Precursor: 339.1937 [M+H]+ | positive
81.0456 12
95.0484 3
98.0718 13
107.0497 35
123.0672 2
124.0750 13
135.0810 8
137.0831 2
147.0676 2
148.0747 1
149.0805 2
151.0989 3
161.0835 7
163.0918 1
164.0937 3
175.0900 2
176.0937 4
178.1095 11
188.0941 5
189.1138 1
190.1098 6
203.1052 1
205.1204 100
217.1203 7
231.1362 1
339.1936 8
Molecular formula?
C18H22N6O
Major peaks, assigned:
205.1204 C9H13N6+; 107.0497 C7H7O+; 98.0718 C4H8N3+
Name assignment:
4-(2-{[6-(5-amino-3-methyl-1H-pyrazol-1-yl)pyrimidin-4-yl](methyl)amino}propyl)phenol
Any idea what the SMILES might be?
Cc1cc(N)n(-c2cc(N(C)C(C)Cc3ccc(O)cc3)ncn2)n1
Which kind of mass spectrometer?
Bruker timsTOF Pro 2
Collision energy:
40 eV
CCS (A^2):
177.2
